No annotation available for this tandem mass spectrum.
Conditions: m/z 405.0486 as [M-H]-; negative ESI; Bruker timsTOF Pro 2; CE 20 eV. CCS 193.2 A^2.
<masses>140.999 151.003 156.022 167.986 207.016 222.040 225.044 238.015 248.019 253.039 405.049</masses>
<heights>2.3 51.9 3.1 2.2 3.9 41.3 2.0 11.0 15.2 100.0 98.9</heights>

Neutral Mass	406.0554
Precursor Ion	C19H15ClFN2O3S-
Formula	C19H16ClFN2O3S
Rdbe	12
Smiles	COc1ccc(Cl)cc1NC(=O)CN(C)C(=O)c1cc2c(F)cccc2s1
